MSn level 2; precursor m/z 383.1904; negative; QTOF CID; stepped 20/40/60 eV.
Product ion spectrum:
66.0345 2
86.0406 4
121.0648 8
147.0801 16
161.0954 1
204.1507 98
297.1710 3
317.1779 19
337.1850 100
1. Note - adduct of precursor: [M+HCOO]-
2. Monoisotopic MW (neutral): 338.1918
3. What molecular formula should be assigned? C17H24F2N4O
4. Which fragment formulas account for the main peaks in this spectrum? 337.1850 C17H23F2N4O-, 317.1779 C17H22FN4O-, 297.1710 C17H21N4O-, 204.1507 C12H18N3-, 86.0406 C4H5FN-
5. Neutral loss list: CH2O2 (formic acid from the adduct) to 337.1850
6. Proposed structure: Cc1cc(NC(=O)NC2CC(F)(F)C2)cnc1N1CCCCC1C
